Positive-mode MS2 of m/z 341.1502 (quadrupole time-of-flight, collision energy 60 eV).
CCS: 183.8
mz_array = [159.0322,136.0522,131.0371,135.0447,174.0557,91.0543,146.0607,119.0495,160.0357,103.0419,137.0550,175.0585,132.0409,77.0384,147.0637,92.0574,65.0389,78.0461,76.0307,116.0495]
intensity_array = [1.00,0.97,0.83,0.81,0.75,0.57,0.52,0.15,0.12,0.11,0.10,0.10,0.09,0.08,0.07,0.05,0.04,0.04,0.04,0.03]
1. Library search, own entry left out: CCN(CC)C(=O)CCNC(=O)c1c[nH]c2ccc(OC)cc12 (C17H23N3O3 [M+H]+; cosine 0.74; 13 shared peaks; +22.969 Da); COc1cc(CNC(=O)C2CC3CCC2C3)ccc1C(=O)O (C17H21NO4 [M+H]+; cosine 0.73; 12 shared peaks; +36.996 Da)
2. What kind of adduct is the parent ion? [M+H]+
3. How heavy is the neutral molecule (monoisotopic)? 340.1423
4. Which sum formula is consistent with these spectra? C19H20N2O4
5. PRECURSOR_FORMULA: C19H21N2O4+
6. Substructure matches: amide, methoxy, benzene ring, indole
7. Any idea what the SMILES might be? COc1ccc2[nH]cc(C(=O)NCc3cccc(OC)c3OC)c2c1
